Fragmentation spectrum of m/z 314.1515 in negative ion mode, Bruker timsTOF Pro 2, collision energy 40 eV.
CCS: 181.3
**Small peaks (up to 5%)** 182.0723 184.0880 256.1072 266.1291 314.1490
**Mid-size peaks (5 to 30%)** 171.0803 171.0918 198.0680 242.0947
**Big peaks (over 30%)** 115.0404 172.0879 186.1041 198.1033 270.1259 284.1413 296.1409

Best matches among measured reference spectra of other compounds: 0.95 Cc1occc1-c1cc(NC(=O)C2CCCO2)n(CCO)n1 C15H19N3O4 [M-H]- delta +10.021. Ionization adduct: [M-H]-. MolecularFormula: C17H21N3O3. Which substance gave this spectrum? N-[1-(2-hydroxyethyl)-3-(2-methylphenyl)-1H-pyrazol-5-yl]oxolane-2-carboxamide. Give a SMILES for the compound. Cc1ccccc1-c1cc(NC(=O)C2CCCO2)n(CCO)n1.
